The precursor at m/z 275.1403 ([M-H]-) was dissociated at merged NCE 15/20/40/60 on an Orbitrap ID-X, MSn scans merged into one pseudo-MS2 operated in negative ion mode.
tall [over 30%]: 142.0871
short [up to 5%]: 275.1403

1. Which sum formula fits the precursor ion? C15H19N2O3-
2. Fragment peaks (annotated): 142.0871 C7H12NO2-
3. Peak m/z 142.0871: C7H12NO2-
4. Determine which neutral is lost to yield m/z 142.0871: C8H7NO
5. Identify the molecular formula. C15H20N2O3
6. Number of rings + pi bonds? 7
7. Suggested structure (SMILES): Cc1cccc(NC(=O)N2CCCC(CC(=O)O)C2)c1
